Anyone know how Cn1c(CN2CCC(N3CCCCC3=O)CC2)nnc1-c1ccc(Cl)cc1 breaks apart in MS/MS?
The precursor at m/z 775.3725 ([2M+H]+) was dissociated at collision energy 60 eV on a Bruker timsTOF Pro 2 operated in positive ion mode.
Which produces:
96.081;7 (C6H10N+) / 152.108;16 (C9H14NO+) / 195.150;100 (C11H19N2O+)
